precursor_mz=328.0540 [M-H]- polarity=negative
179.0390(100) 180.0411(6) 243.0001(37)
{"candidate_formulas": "C13H16ClN3O3S (+3.6 ppm), C11H18ClF2N3S2 (+4.3 ppm), C12H15ClF3NO4 (-8.8 ppm), C14H17ClNO4P (+8.8 ppm), C10H16FNO8S (+9.8 ppm); 85 CHNOPSFCl formulas within 10 ppm", "formula": "C13H16ClN3O3S", "fragments": "243.0001 C9H8ClN2O2S-", "name": "2-({6-chloroimidazo[1,2-a]pyridin-2-yl}methanesulfonyl)-N-(propan-2-yl)acetamide", "smiles": "c1(Cl)ccc2nc(CS(=O)(=O)CC(=O)NC(C)C)cn2c1", "instrument": "Bruker timsTOF Pro 2", "collision_energy": "20 eV", "ccs": "173.6"}
